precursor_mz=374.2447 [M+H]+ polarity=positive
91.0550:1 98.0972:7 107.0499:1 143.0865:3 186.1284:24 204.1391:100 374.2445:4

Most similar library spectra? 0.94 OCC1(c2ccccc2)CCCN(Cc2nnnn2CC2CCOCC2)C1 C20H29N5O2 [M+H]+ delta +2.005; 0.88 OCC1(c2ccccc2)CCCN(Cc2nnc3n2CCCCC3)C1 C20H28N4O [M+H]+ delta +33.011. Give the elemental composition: C21H31N3O3. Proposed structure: CNC(=O)C1CCN(C(=O)CN2CCCC(CO)(c3ccccc3)C2)CC1. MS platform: Bruker timsTOF Pro 2. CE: 40 eV. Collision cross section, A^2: 188.5.
